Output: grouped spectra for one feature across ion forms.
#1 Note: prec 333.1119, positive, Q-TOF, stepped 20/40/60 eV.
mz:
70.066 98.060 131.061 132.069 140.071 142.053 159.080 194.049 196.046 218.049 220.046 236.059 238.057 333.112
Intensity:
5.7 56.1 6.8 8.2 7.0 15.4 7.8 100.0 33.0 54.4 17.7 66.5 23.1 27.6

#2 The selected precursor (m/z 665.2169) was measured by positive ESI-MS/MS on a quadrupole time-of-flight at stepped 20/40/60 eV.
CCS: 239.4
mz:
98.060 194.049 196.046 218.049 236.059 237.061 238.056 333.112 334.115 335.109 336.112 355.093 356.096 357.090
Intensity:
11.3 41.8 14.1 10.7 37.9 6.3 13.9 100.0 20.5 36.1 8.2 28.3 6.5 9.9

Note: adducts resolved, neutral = 332.1046 from 333.1119 as [M+H]+; 332.1048 from 665.2169 as [2M+H]+.
Q: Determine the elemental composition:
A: C16H17ClN4O2
Q: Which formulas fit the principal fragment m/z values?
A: from the [M+H]+ precursor, 236.059 C11H11ClN3O+, 218.049 C11H9ClN3+, 194.049 C9H9ClN3+, 142.053 C9H6N2+, 98.060 C5H8NO+
Q: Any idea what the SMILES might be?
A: O=C(CC1CCCC(=O)N1)Nc1ccn(-c2ccccc2Cl)n1
